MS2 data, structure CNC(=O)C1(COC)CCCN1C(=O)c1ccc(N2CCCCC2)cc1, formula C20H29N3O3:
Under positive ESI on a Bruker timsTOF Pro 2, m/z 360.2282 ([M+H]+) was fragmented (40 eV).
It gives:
Mass | intensity | assignment
:-: | :-: | :-:
188.1077 | 100 | C12H14NO+
360.2282 | 16 | C20H30N3O3+
132.0448 | 13 | C8H6NO+
161.1202 | 12 | C11H15N+
120.0446 | 7 | C7H6NO+
146.0599 | 3 | C9H8NO+
114.0917 | 2 | C6H12NO+
